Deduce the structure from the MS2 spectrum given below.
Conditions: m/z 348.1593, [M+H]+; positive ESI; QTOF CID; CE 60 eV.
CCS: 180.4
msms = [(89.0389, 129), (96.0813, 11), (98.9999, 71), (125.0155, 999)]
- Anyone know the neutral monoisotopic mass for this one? 347.1513
- Which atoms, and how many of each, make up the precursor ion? C17H23ClN5O+
- Assign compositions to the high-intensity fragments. 125.0155 C7H6Cl+; 89.0389 C7H5+
- Ion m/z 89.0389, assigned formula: C7H5+
- Product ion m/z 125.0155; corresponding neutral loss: C10H17N5O
- Can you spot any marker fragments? 125.0155 = chlorobenzyl
- Molecular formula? C17H22ClN5O
- Count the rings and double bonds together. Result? 9
- What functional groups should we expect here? amide, tertiary amine, benzene ring, piperidine, aryl chloride
- In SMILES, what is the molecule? O=C(Cn1cncn1)NCC1CCN(Cc2ccccc2Cl)CC1
